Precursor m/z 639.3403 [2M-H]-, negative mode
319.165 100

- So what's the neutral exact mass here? 320.1736
- From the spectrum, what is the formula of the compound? C17H24N2O4
- Best-matching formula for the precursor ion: C34H47N4O8-
- Annotate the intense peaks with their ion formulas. 319.165 C17H23N2O4-
- Instrument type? Bruker timsTOF Pro 2
- CE: 20/40/60 eV combined
- CCS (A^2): 247.7
